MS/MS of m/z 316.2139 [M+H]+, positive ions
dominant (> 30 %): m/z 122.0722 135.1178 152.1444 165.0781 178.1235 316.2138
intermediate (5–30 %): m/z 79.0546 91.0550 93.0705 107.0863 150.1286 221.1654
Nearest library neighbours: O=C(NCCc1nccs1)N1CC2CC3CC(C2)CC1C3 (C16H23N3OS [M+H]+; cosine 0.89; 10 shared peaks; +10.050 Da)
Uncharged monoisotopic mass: 315.2059
Formulas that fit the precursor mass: C14H26FN5O2 (-1.4 ppm), C17H25N5O (+2.3 ppm), C15H30N3O2P (-3.0 ppm), C16H30ClN3O (-3.5 ppm), C14H29N5OS (-8.4 ppm); 10 CHNOPSFCl formulas within 10 ppm
Formula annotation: C17H25N5O
Note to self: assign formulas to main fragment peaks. 165.0781 C7H9N4O+, 152.1444 C10H18N+, 135.1178 C10H15+
Annotated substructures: urea; pyrimidine
In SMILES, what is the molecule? O=C(NCCNc1ncccn1)N1CC2CC3CC(C2)CC1C3
MS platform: Bruker timsTOF Pro 2
Which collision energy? 20/40/60 eV combined
CCS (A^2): 179.2
